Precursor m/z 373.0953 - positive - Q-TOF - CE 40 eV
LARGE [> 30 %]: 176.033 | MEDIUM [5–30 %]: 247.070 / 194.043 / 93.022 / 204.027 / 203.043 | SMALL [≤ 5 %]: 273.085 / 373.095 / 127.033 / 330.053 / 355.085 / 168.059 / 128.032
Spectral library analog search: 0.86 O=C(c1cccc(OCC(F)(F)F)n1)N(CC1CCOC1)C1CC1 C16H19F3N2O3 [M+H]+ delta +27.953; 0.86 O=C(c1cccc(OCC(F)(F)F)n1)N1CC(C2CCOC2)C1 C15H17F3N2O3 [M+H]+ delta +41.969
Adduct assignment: [M+H]+
Formulas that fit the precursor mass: C15H15F3N4O2S (+3.3 ppm), C7H20ClF3N8S2 (-3.4 ppm), C14H23ClF2N2OS2 (-7.6 ppm); 158 CHNOPSFCl formulas within 10 ppm
Which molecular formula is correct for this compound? C15H15F3N4O2S
Deduced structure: FC(F)(F)COc1cccc(C(=O)N2CCN(c3nccs3)CC2)n1
